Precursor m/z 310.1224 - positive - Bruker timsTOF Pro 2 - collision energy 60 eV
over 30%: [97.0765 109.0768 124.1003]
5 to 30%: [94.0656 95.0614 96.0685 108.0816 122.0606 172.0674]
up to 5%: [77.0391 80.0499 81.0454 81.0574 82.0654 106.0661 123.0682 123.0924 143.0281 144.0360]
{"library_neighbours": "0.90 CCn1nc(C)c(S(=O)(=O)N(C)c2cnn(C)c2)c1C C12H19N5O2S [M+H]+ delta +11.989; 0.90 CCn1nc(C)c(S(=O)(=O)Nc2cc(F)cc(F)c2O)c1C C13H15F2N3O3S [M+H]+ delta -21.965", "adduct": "[M+H]+", "formula": "C14H19N3O3S", "smiles": "CCn1nc(C)c(S(=O)(=O)Nc2c(C)cccc2O)c1C"}
